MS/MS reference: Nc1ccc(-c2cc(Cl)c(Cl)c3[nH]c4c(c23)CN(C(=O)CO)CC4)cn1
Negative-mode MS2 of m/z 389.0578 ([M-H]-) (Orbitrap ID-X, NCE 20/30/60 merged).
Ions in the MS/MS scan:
389.0560;100 C18H15Cl2N4O2-, 316.0398;2 C16H12Cl2N3-, 314.0244;45 C16H10Cl2N3-, 302.0245;60 C15H10Cl2N3-, 242.0712;2, 230.0711;2, 74.0244;36 C2H4NO2-
